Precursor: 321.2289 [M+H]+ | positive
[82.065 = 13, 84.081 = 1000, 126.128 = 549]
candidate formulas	C17H28N4O2 (+1.2 ppm), C12H29ClN8 (+3.9 ppm), C16H32O6 (+5.4 ppm), C10H25FN10O (+6.1 ppm), C13H24N10 (+9.6 ppm); 13 CHNOPSFCl formulas within 10 ppm
formula	C17H28N4O2
fragments	126.128 C8H16N+; 84.081 C5H10N+
smiles	Cc1nc(C2CCCN(C(=O)C3CCCCN3C(C)C)C2)no1
instrument	Bruker timsTOF Pro 2
collision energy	60 eV
ccs	173.8
